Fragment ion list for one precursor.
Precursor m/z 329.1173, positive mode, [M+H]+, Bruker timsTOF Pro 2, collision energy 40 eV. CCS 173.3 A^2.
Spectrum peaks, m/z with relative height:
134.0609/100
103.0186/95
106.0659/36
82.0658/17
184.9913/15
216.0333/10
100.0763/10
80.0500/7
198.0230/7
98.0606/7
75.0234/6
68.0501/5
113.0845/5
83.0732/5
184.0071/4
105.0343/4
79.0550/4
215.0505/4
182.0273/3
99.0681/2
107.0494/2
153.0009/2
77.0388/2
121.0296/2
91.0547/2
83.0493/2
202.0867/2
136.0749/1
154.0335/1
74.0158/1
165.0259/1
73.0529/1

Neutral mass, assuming [M+H]+: 329.1173 - 1.0073 = 328.1100 Da.
Elemental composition C14H20N2O5S (+2.2 ppm, RDBE 6), picked from 66 formulas within 10 ppm.
Given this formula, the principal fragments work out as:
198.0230 C8H8NO3S+, loss of C6H13NO2
134.0609 C8H8NO+, loss of C6H13NO4S
106.0659 C7H8N+, loss of C7H13NO5S
103.0186 C7H3O+, loss of C7H18N2O4S
100.0763 C5H10NO+, loss of C9H11NO4S
82.0658 C5H8N+, loss of C9H13NO5S
80.0500 C5H6N+, loss of C9H15NO5S
Pieces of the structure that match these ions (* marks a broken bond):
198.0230 *S(=O)(=O)c1ccc(C(=O)NC)cc1
134.0609 *c1ccc(C(=O)NC)cc1
103.0186 *C(=O)c1ccc(*)cc1
Pretty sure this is CNC(=O)c1ccc(S(=O)(=O)N2CC(OC)CC2CO)cc1 - formula checks out as C14H20N2O5S.
